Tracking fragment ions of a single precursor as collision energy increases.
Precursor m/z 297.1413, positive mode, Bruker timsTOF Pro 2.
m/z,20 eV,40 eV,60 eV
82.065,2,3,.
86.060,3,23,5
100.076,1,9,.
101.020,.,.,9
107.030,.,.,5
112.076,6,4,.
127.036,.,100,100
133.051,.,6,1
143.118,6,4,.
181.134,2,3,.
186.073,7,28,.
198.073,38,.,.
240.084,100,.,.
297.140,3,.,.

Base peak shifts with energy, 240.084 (C12H12F2NO2+) first, then 127.036 (C7H5F2+) at the top of the ramp.
Which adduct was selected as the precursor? [M+H]+. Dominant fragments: 240.084 C12H12F2NO2+; 198.073 C10H10F2NO+; 186.073 C9H10F2NO+; 127.036 C7H5F2+; 86.060 C4H8NO+. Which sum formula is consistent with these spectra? C15H18F2N2O2. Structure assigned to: N-cyclopropyl-3-[2-(2,3-difluorophenyl)-N-methylacetamido]propanamide. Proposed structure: N(C(=O)CCN(C)C(=O)Cc1cccc(F)c1F)C1CC1.
